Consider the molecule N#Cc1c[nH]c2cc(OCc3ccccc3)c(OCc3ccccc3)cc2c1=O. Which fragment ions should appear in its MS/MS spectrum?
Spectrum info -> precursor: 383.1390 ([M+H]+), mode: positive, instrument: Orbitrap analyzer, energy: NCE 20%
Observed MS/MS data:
383.1385 (rel. int. 100.0); 91.0540 (rel. int. 62.3); 181.1010 (rel. int. 22.8); 291.0767 (rel. int. 7.1); 203.0451 (rel. int. 6.4); 292.0843 (rel. int. 2.9)
